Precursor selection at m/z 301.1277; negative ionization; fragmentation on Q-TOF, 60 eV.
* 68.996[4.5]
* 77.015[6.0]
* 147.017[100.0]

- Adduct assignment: [M-H]-
- Monoisotopic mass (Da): 302.1354
- Possible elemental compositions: C13H17F3N4O (-1.6 ppm), C10H18F4N4O2 (-5.3 ppm), C12H25Cl2FN2O (+7.2 ppm); 36 CHNOPSFCl formulas within 10 ppm
- Which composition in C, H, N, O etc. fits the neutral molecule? C13H17F3N4O
- Interpreted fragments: 147.017 C5H2F3N2-, 77.015 C4HN2-, 68.996 CF3-
- Give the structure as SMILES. c1nc(C(F)(F)F)ncc1C(=O)NC1CCCN(CC)C1
